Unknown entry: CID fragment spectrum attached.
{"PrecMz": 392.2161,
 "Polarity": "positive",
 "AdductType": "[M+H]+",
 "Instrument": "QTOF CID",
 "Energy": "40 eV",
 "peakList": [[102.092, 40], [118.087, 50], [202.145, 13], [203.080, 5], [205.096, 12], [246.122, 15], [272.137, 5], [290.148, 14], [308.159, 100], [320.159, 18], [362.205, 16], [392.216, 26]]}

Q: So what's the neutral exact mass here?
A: 391.2083
Q: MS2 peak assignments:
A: 362.205 C17H27F3N3O2+; 320.159 C14H21F3N3O2+; 308.159 C13H21F3N3O2+; 118.087 C5H12NO2+; 102.092 C5H12NO+
Q: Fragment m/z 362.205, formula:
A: C17H27F3N3O2+
Q: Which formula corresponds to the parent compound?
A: C18H28F3N3O3
Q: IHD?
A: 5
Q: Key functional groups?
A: alcohol, tertiary amine, imidazole, trifluoromethyl
Q: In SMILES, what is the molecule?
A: c1c(C(F)(F)F)nc2n1CC(CN(C)CC(O)COC1CCOCC1)CC2
